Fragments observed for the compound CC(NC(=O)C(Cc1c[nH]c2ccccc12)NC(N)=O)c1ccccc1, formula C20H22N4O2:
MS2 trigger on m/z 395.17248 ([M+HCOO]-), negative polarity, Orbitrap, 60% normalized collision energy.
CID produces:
abundant, > 30 %: 41.99828,44.99795,177.10368
less abundant, 5–30 %: 73.04059,116.05074,130.06638,142.06642,162.08009
low abundance, ≤ 5 %: 71.02495,99.05644,175.08801,289.13596,306.16217
